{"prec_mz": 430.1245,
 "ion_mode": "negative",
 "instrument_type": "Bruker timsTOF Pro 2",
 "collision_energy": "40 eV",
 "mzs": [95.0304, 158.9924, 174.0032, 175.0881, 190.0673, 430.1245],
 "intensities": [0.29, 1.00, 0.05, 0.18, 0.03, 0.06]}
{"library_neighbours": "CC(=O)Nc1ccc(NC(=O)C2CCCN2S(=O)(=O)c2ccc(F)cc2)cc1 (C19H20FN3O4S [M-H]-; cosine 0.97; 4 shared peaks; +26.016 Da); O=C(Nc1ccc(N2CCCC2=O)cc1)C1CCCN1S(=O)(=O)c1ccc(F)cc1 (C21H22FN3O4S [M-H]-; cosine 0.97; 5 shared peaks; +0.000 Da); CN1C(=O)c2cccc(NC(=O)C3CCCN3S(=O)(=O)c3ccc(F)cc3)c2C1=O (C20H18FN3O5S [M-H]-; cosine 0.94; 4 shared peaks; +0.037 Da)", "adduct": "[M-H]-", "candidate_formulas": "C21H19F6NO2 (-0.5 ppm), C21H22FN3O4S (+0.6 ppm), C17H18FN9O2S (+6.9 ppm), C15H23Cl2N9O2 (-7.9 ppm), C16H26ClF3N3O3P (-8.0 ppm); 213 CHNOPSFCl formulas within 10 ppm", "formula": "C21H22FN3O4S", "fragments": "175.0881 C10H11N2O-, 174.0032 C6H5FNO2S-, 158.9924 C6H4FO2S-, 95.0304 C6H4F-", "groups": "amide; lactam; sulfonamide; benzene ring; pyrrolidine; aryl fluoride", "smiles": "O=C(Nc1cccc(N2CCCC2=O)c1)C1CCCN1S(=O)(=O)c1ccc(F)cc1"}
